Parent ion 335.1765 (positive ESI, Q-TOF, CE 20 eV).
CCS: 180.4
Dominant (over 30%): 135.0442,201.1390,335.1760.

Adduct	[M+H]+
Candidate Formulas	C14H27F4O2P (+2.2 ppm), C13H24ClFN6O (+2.4 ppm), C13H26F4N2OS (-2.9 ppm), C21H22N2O2 (+3.3 ppm); 38 CHNOPSFCl formulas within 10 ppm
Formula	C21H22N2O2
Precursor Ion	C21H23N2O2+
Fragments	201.1390 C13H17N2+, 135.0442 C8H7O2+
Smiles	Cc1ccc(C(=O)N2CCC(c3cc4ccccc4[nH]3)CC2)c(O)c1
Name	2-[4-(1H-indol-2-yl)piperidine-1-carbonyl]-5-methylphenol
